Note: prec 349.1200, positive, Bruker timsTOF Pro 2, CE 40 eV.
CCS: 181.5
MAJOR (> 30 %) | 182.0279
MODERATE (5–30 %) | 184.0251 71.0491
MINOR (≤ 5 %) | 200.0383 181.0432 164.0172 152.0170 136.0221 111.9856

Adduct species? [M+H]+. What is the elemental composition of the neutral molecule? C15H19F3N2O2S. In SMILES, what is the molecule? O=C(NC(C1CCCC1)C(F)(F)F)c1csc(C2CCCO2)n1.
